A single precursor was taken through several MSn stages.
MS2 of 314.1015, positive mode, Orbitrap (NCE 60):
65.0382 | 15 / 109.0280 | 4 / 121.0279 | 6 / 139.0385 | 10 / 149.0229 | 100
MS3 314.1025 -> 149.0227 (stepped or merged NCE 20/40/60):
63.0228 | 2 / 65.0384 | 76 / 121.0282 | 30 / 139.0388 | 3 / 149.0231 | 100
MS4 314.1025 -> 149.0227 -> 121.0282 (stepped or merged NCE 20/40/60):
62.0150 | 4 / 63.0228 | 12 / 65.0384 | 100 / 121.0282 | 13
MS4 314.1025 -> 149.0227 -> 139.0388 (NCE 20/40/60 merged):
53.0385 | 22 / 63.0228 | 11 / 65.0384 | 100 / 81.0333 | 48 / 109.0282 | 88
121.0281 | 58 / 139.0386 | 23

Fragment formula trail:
C17H16NO5+ -(C9H11NO2)-> C8H5O3+ -(CO)-> C7H5O2+
PRECURSOR_TYPE:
[M+H]+
Which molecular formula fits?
C17H15NO5
Output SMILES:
CCOC(=O)c1ccccc1NC(=O)c1ccc2c(c1)OCO2
